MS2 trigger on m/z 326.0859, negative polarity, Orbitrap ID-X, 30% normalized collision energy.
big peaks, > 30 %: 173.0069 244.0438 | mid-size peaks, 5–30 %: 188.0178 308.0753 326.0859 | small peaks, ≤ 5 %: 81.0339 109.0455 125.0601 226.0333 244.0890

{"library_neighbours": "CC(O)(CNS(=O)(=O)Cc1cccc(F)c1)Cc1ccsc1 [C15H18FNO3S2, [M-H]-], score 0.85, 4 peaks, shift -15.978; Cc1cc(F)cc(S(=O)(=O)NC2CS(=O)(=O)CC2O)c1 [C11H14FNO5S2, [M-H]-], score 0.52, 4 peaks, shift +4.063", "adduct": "[M-H]-", "candidate_formulas": "C16H11F2N5O (0.0 ppm), C13H20F3NOS2 (-2.0 ppm), C15H18FNO4S (-2.7 ppm), C13H24Cl2NO2P (+3.1 ppm), C13H17F4NO2S (+4.8 ppm); 32 CHNOPSFCl formulas within 5 ppm", "formula": "C15H18FNO4S", "fragments": "308.0753 C15H15FNO3S-; 244.0438 C13H10NO2S-", "neutral_losses": "H2O (water) to 308.0753", "smiles": "c1ccoc1CC(C)(O)CNS(=O)(=O)c1ccc(F)cc1C"}
